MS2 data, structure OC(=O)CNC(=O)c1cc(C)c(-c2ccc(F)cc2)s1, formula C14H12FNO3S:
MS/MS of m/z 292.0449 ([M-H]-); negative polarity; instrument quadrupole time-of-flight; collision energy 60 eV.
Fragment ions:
```
• mass 113.041; rel 0.03
• mass 114.000; rel 0.22
• mass 133.046; rel 0.14
• mass 151.003; rel 0.45
• mass 159.060; rel 0.37
• mass 175.001; rel 1.00
• mass 189.018; rel 0.05
• mass 190.022; rel 0.63
• mass 190.035; rel 0.12
• mass 191.033; rel 0.62
• mass 198.053; rel 0.09
• mass 201.016; rel 0.04
• mass 203.032; rel 0.06
• mass 219.039; rel 0.04
```
Ion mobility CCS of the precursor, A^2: 176.5
